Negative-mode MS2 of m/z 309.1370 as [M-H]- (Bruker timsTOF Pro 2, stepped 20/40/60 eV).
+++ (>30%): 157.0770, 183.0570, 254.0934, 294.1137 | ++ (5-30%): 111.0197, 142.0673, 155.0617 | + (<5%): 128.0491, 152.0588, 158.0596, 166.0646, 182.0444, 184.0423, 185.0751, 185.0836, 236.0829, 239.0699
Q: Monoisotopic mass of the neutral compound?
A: 310.1430
Q: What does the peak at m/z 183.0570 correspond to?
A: C11H7N2O-
Q: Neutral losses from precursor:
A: CH3 (a methyl radical) to 294.1137
Q: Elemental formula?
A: C17H18N4O2
Q: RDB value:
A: 11
Q: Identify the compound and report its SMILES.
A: C(=O)(NCc1ccc2ncccc2c1)Nc1c(CC)noc1C
